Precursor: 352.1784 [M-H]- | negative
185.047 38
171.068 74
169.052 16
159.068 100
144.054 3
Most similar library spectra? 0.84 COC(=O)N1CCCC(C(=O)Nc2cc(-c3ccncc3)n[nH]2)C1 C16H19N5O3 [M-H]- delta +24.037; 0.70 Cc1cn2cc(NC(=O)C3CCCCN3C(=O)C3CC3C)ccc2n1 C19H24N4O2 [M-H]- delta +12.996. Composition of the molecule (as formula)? C19H23N5O2. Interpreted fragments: 185.047 C9H5N4O-, 171.068 C9H7N4-, 169.052 C9H5N4-, 159.068 C8H7N4-. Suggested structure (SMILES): O=C(Nc1cc(-c2ccncc2)n[nH]1)C1CN(C(=O)C2CCCCC2)C1. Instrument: Bruker timsTOF Pro 2. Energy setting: 60 eV. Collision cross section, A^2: 199.6.
